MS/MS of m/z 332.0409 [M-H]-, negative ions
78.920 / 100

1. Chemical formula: C15H16BrN3O
2. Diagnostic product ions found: 78.920 = bromide
3. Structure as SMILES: c1(NC(=O)C2(c3ccc(Br)cc3)CCC2)cnn(C)c1
4. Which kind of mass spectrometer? Bruker timsTOF Pro 2
5. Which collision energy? 40 eV
6. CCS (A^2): 175.7
